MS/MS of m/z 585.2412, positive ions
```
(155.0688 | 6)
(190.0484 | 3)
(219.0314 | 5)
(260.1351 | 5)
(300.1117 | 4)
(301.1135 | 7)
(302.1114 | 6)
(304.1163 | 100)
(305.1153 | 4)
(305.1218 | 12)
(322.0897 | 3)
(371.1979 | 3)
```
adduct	[2M+Na]+
formula	C14H19NO5
smiles	COC(C)(C)CC(=O)N1CCc2occc2C1C(=O)O
instrument	Bruker timsTOF Pro 2
collision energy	stepped 20/40/60 eV
ccs	228.9
